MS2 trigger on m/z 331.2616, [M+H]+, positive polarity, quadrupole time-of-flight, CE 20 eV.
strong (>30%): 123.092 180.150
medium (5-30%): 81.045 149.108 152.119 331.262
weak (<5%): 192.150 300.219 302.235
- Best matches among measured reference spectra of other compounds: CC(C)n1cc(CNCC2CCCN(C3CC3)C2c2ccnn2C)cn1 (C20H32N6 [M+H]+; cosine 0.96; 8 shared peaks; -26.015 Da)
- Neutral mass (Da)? 330.2532
- Candidate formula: C18H30N6
- What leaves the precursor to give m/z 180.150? C8H13N3
- Which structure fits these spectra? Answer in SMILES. CC(C)n1cc(CNCC2CCCN(C)C2c2ccnn2C)cn1
